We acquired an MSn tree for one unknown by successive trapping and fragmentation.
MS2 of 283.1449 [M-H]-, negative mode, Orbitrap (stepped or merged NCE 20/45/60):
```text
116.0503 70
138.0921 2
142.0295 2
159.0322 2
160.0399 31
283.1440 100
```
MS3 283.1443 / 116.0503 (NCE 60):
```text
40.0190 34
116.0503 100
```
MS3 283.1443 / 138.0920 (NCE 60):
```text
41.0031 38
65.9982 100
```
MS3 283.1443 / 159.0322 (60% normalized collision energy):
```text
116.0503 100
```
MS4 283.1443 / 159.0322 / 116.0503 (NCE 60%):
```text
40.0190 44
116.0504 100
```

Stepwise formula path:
C17H19N2O2-, minus C9H13NO2 gives C8H6N-
C17H19N2O2-, minus C9H7NO gives C8H12NO-
C17H19N2O2-, minus C8H14N gives C9H5NO2-
State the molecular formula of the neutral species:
C17H20N2O2
Chemical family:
Organoheterocyclic compounds > Indoles and derivatives > Indolecarboxylic acids and derivatives
Name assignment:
tropisetron
Propose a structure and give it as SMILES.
CN1C2CCC1CC(OC(=O)c1c[nH]c3ccccc13)C2
